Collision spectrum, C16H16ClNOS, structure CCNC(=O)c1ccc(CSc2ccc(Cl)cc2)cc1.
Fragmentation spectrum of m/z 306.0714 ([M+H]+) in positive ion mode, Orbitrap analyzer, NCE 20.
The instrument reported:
| 91.054 | 3 |
| 118.041 | 2 |
| 162.091 | 7 |
| 163.099 | 77 |
| 261.014 | 5 |
| 306.072 | 100 |
